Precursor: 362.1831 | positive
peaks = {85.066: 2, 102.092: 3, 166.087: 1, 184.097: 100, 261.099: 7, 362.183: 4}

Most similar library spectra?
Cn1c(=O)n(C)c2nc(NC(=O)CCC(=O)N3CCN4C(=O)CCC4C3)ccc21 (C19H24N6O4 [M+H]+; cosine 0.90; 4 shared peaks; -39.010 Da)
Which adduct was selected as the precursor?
[M+H]+
Assigned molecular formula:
C17H23N5O4
Give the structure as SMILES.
Cn1c(=O)n(C)c2nc(NC(=O)CCC(=O)N3CCCC3CO)ccc21
Instrument:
Bruker timsTOF Pro 2
Which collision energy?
20 eV
CCS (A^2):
190.2
